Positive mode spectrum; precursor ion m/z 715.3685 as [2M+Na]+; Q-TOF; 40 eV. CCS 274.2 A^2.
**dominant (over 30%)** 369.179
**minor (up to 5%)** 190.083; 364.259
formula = C19H26N2O4
precursor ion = C38H52N4NaO8+
fragments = 369.179 C19H26N2NaO4+
rdbe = 8
